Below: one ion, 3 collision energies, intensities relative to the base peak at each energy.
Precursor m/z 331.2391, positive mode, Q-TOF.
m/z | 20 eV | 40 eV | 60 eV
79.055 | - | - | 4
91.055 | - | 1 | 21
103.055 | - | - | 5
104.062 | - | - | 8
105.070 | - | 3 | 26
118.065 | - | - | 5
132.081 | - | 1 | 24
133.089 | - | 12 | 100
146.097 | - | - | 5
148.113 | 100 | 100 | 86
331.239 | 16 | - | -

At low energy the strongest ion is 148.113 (C10H14N+), but at high energy 133.089 (C9H11N+) outgrows it.
- Identify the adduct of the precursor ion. [M+H]+
- Formula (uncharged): C20H30N2O2
- Translate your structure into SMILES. CCOC1CC2(CCN(C(=O)C(Cc3ccccc3)N(C)C)C2)C1
